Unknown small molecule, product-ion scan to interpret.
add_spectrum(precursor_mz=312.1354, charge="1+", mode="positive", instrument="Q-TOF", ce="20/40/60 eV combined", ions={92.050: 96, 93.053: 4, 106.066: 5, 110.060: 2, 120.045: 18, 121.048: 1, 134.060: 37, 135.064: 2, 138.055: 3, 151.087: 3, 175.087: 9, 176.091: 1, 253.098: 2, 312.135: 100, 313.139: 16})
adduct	[M+H]+
formula	C17H17N3O3
smiles	CNC(=O)C1CN(C(=O)c2cccc(C)n2)c2ccccc2O1
